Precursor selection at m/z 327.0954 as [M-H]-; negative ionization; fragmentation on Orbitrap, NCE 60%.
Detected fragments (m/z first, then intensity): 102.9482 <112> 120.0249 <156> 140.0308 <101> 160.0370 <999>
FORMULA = C15H15F3N2O3
SMILES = COC(CNC(=O)Nc1ccccc1C(F)(F)F)c1ccco1
